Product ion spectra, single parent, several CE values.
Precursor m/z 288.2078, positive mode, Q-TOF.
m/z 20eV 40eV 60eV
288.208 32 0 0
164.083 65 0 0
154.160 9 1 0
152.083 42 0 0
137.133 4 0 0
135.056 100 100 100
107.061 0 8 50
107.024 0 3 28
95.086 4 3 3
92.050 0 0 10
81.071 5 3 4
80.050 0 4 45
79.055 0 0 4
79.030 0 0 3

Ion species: [M+H]+. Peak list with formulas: 164.083 C8H10N3O+, 152.083 C7H10N3O+, 135.056 C7H7N2O+, 107.061 C6H7N2+, 107.024 C5H3N2O+, 92.050 C6H6N+, 80.050 C5H6N+. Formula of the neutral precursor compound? C17H25N3O. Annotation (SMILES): CC(C)C1N(C(=O)c2c[nH]c(C3CC3)n2)CC12CCCC2. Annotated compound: 2-(2-cyclopropyl-1H-imidazole-4-carbonyl)-1-(propan-2-yl)-2-azaspiro[3.4]octane.
